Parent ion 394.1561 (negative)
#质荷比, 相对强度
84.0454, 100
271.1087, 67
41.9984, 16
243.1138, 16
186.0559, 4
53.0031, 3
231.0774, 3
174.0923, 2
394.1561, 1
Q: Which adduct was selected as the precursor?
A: [M-H]-
Q: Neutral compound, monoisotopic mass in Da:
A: 395.1645
Q: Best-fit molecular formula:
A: C22H22FN3O3
Q: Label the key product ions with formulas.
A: 271.1087 C15H15N2O3-; 243.1138 C14H15N2O2-; 186.0559 C11H8NO2-; 84.0454 C4H6NO-; 41.9984 CNO-
Q: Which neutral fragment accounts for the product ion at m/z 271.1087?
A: C7H6FN
Q: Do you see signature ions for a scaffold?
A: 41.9984 = cyanate
Q: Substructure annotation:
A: amide; lactam; benzene ring; aryl fluoride
Q: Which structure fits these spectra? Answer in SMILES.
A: O=C(Nc1ccc(CN2CCCC2=O)cc1)C1CC(=O)N(c2ccccc2F)C1
Q: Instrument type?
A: Orbitrap ID-X, MSn scans merged into one pseudo-MS2
Q: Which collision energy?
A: NCE 20/30/40/60 merged
